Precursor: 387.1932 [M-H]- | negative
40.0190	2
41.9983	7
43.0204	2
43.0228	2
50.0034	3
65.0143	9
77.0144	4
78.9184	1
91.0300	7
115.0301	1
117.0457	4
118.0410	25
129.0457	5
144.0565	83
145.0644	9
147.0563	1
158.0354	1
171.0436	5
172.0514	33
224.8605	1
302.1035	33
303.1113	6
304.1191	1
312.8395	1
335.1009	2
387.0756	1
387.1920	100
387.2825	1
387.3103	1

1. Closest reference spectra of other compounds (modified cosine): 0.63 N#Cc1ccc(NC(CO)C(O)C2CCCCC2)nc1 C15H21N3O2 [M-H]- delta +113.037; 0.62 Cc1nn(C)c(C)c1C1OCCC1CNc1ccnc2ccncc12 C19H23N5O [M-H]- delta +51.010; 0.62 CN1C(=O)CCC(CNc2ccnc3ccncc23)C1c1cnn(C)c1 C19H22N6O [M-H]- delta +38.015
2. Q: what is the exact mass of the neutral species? 388.2012
3. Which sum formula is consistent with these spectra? C22H24N6O
4. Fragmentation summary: 303.1113 C17H13N5O-, 302.1035 C17H12N5O-, 172.0514 C9H6N3O-, 145.0644 C8H7N3-, 144.0565 C8H6N3-, 129.0457 C8H5N2-, 117.0457 C7H5N2-, 41.9983 CNO-
5. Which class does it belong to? Organoheterocyclic compounds > Benzimidazoles
6. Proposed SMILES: c1cc(NC(=O)c2ccc3c(cnn3C)c2)cc2[nH]c(CN3CCCC3C)nc12
7. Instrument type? Orbitrap ID-X, MSn scans merged into one pseudo-MS2
8. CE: merged NCE 20/40/60
